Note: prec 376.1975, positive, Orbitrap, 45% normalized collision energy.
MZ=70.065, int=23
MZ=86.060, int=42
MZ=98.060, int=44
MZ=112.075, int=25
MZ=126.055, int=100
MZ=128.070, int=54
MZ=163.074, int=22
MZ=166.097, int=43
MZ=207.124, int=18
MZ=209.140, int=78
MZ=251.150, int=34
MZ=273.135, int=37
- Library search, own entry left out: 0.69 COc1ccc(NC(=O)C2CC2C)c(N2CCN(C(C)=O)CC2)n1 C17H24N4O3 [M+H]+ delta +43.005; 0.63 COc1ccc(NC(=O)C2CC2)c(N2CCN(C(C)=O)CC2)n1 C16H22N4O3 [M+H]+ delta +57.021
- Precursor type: [M+H]+
- Neutral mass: 375.1907
- Molecular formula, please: C18H25N5O4
- Fragment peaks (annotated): 273.135 C14H17N4O2+, 251.150 C12H19N4O2+, 209.140 C10H17N4O+, 166.097 C8H12N3O+, 128.070 C6H10NO2+, 126.055 C6H8NO2+, 98.060 C5H8NO+, 86.060 C4H8NO+
- How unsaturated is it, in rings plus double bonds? 9
- Suggested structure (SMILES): COc1ccc(NC(=O)C2CCNC(=O)C2)c(N2CCN(C(C)=O)CC2)n1
